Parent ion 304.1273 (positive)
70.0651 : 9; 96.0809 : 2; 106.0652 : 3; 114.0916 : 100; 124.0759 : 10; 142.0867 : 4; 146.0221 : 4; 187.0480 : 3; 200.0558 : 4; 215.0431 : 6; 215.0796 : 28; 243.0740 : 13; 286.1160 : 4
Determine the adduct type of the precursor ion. [M+H]+
Which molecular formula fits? C13H16F3N3O2
Q: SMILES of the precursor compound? O=C1C(Nc2ccc(C(F)(F)F)cn2)CCCN1CCO
MS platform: Bruker timsTOF Pro 2
Which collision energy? 40 eV
CCS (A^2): 164.9
